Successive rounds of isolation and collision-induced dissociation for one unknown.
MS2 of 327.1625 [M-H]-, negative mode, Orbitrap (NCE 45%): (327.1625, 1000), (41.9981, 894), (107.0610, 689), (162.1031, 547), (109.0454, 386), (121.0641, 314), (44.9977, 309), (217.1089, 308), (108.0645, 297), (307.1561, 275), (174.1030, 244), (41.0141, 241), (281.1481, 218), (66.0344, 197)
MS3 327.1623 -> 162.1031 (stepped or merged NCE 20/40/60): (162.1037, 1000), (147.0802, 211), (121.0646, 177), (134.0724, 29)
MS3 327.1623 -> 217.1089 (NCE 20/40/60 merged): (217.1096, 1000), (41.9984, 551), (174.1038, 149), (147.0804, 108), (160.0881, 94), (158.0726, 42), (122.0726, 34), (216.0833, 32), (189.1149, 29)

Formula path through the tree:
C18H20FN4O- -(C9H8FNO)-> C9H12N3-
C18H20FN4O- -(C7H7F)-> C11H13N4O-
formula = C18H21FN4O
name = 3-(5-cyclopropyl-1H-1,2,4-triazol-3-yl)-1-(2-fluoro-3-methylbenzoyl)piperidine
smiles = Cc1cccc(C(=O)N2CCCC(c3n[nH]c(C4CC4)n3)C2)c1F
